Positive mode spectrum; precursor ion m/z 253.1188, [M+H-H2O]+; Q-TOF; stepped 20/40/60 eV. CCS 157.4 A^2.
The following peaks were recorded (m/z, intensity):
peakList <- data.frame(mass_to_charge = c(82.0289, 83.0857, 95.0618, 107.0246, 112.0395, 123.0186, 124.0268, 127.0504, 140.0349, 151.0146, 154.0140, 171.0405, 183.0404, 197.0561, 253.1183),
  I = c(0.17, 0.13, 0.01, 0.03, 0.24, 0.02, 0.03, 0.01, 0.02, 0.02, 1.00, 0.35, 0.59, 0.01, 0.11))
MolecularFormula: C12H18N2O5. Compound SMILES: CCC(C)C(O)CNC(=O)c1cc(C(=O)OC)on1. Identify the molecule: methyl 3-[(2-hydroxy-3-methylpentyl)carbamoyl]-1,2-oxazole-5-carboxylate.
